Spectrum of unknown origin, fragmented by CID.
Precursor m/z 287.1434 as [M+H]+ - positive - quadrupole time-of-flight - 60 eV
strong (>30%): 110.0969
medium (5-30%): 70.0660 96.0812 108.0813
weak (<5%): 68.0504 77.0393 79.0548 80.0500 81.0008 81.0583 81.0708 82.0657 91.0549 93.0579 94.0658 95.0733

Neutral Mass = 286.1351
Precursor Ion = C13H23N2O3S+
Diagnostic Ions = 70.0660 = pyrrolinium (proline/pyrrolidine immonium)
Formula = C13H22N2O3S
Smiles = CS(=O)(=O)C1(CNC(=O)C2CCCN2C2CC2)CC1
Name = 1-cyclopropyl-N-[(1-methanesulfonylcyclopropyl)methyl]pyrrolidine-2-carboxamide
